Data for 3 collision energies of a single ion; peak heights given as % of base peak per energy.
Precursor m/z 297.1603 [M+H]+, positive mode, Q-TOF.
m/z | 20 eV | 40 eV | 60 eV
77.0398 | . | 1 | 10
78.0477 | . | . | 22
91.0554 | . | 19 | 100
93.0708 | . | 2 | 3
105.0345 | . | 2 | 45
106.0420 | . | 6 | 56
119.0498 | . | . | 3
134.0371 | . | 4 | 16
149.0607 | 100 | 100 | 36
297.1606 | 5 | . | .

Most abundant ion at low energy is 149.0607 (C9H9O2+); at high energy it is 91.0554 (C7H7+).
1. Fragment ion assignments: 149.0607 C9H9O2+, 134.0371 C8H6O2+, 106.0420 C7H6O+, 105.0345 C7H5O+, 91.0554 C7H7+, 78.0477 C6H6+, 77.0398 C6H5+
2. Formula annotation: C18H20N2O2
3. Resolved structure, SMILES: COc1ccc(C)cc1C(=O)N(Cc1ccccn1)C1CC1
4. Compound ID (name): N-cyclopropyl-2-methoxy-5-methyl-N-[(pyridin-2-yl)methyl]benzamide
